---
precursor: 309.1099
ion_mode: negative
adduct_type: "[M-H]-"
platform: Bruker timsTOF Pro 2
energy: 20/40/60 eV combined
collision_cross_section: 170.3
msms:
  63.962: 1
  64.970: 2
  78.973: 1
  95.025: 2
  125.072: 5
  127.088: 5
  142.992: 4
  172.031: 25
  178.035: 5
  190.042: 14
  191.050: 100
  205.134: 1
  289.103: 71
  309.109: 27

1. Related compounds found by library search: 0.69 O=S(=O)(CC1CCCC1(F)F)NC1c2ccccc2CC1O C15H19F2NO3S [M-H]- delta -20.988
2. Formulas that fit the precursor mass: C17H17F3O2 (-2.9 ppm), C12H20F2N2O3S (+2.9 ppm), C12H23O7P (-3.1 ppm), C13H23ClO6 (-3.7 ppm), C7H18F4N6OS (-8.8 ppm); 43 CHNOPSFCl formulas within 10 ppm
3. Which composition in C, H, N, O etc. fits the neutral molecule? C12H20F2N2O3S
4. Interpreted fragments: 289.103 C12H18FN2O3S-, 191.050 C6H11N2O3S-, 172.031 C6H8N2O2S-
5. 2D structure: O=C1CC(NS(=O)(=O)CC2CCCC2(F)F)CN1CC
